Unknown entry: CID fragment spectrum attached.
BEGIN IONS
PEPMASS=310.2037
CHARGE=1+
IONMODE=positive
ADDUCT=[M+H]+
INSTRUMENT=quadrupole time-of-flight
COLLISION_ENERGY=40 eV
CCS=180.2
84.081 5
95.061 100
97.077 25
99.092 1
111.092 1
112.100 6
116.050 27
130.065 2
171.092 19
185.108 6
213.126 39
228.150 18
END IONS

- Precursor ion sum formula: C18H24N5+
- Calculated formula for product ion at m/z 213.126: C13H15N3+
- Write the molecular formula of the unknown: C18H23N5
- Which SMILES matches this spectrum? CC1CN(Cc2ccc(C#N)cc2)CCN1Cc1nccn1C
